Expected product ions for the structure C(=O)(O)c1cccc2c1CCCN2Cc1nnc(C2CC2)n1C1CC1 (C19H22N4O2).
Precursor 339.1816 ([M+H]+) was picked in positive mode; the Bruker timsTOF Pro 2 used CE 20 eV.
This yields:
# LARGE (above 30% of base peak)
190.087,339.182,162.103
# MEDIUM (5-30%)
321.171
CCS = 186.2
